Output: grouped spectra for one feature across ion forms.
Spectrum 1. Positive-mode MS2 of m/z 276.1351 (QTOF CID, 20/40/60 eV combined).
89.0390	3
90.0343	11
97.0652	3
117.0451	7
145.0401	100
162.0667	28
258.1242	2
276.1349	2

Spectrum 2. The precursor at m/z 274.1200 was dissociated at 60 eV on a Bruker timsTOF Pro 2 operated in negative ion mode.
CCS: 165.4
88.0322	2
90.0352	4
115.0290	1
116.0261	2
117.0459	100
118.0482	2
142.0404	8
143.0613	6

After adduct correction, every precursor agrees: 275.1278 from 276.1351 as [M+H]+, 275.1273 from 274.1200 as [M-H]-.
{"formula": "C14H17N3O3", "fragments": "from the [M-H]- precursor, 142.0404 C8H4N3-; 117.0459 C7H5N2-; 90.0352 C6H4N-", "smiles": "O=C(NC1(CO)CCOCC1)c1n[nH]c2ccccc12"}
